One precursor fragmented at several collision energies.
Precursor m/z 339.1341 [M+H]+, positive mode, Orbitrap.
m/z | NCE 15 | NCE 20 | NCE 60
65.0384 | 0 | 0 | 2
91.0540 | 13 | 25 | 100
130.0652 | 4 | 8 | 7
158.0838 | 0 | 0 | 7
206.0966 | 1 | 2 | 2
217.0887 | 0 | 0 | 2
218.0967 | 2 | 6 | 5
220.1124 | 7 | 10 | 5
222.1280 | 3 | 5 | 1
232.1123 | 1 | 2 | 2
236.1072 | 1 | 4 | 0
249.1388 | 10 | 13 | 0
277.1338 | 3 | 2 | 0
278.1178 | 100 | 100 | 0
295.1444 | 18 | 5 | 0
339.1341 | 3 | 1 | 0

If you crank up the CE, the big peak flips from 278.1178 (C18H16NO2+) to 91.0540 (C7H7+).
Q: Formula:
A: C19H18N2O4
Q: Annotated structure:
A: O=C(NC(Cc1c[nH]c2ccccc12)C(=O)O)OCc1ccccc1
Q: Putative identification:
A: (2S)-3-indol-3-yl-2-[(phenylmethoxy)carbonylamino]propanoic acid
